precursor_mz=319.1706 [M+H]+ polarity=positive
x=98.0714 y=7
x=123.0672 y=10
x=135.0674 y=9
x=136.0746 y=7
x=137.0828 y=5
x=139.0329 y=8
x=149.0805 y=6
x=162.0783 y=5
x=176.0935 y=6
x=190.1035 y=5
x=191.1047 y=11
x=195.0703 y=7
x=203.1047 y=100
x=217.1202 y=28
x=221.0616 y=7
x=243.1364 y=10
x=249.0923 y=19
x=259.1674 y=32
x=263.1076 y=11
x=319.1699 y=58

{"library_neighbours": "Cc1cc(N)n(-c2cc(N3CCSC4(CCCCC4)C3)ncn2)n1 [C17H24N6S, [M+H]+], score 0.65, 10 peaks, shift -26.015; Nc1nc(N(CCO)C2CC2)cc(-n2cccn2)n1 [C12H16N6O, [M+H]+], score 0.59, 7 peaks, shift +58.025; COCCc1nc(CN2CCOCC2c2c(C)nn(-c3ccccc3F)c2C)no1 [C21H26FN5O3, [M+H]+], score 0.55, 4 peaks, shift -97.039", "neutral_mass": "318.1627", "candidate_formulas": "C15H22N6S (+2.1 ppm), C14H26F4OS (-2.3 ppm), C14H24ClFN4O (+3.3 ppm), C15H19FN6O (+9.1 ppm), C16H27FO3S (-10.0 ppm); 30 CHNOPSFCl formulas within 10 ppm", "formula": "C15H22N6S", "fragments": "259.1674 C13H19N6+; 217.1202 C10H13N6+; 203.1047 C9H11N6+", "rdbe": "8", "smiles": "Cc1cc(N)n(-c2cc(N3CCSC(C(C)C)C3)ncn2)n1", "instrument": "Bruker timsTOF Pro 2", "collision_energy": "40 eV", "ccs": "178.0"}
